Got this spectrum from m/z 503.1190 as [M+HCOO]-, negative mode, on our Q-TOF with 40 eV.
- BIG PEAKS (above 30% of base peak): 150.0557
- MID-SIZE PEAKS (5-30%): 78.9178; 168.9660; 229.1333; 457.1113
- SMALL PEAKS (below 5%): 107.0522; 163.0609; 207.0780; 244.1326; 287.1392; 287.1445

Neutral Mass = 458.1205
Neutral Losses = CH2O2 (formic acid from the adduct) to 457.1113
Formula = C23H27BrN2O3
Smiles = NC(=O)Cc1ccc(OCC(=O)NC2(Cc3ccc(Br)cc3)CCCCC2)cc1
